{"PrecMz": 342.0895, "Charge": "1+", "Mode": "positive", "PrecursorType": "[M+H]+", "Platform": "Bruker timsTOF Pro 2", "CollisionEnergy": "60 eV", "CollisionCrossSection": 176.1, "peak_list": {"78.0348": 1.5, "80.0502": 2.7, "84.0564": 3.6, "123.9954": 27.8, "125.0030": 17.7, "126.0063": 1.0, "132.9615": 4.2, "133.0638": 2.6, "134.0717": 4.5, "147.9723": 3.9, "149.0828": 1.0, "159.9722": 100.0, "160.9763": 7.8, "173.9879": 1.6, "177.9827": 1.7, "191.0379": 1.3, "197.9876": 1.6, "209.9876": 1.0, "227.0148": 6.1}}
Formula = C14H17Cl2N5O
Smiles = COC1CC(c2nc(C)n[nH]2)N(Cc2ncc(Cl)cc2Cl)C1
